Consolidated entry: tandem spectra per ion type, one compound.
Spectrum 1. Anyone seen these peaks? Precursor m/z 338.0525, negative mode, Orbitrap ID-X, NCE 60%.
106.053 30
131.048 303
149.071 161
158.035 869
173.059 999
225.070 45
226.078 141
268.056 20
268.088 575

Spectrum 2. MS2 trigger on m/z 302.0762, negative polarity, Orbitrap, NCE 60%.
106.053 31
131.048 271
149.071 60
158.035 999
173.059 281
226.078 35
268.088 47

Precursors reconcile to 303.0831 from 338.0525 as [M+Cl]-, 303.0835 from 302.0762 as [M-H]-.
1. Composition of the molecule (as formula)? C15H14FN3OS
2. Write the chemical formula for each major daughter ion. from the [M-H]- precursor, 149.071 C8H9N2O-, 106.053 C6H6N2-
3. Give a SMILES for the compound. CC(=O)Nc1ccc(NC(=S)Nc2ccc(F)cc2)cc1
4. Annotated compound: N-[4-({[(4-fluorophenyl)amino]carbonothioyl}amino)phenyl]acetamide
